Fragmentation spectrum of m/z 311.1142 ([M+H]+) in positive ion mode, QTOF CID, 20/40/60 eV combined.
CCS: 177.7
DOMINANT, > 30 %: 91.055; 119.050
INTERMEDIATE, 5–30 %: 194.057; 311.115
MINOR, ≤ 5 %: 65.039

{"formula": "C16H14N4O3", "smiles": "Cc1ccccc1C(=O)N1CC(n2cc(C#N)c(=O)[nH]c2=O)C1"}
